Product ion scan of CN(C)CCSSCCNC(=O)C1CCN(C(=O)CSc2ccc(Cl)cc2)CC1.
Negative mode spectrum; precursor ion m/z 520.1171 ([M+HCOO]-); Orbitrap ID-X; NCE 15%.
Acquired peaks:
strong (>30%): 142.972 371.064
medium (5-30%): 44.998 369.049 520.115
weak (<5%): 94.980
